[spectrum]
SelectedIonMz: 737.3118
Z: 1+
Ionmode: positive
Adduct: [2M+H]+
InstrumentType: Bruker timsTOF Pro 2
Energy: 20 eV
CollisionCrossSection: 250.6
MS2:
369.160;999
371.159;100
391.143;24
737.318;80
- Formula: C16H24N4O4S
